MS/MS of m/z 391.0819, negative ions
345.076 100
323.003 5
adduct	[M+HCOO]-
formula	C16H15ClN4O3
fragments	345.076 C16H14ClN4O3-
smiles	N(CCc1ccccc1Cl)C(=O)Cn1cnc2onc(C)c2c1=O
name	N-[2-(2-CHLOROPHENYL)ETHYL]-2-{3-METHYL-4-OXO-4H,5H-[1,2]OXAZOLO[5,4-D]PYRIMIDIN-5-YL}ACETAMIDE
instrument	Orbitrap ID-X
collision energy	15% (normalized)
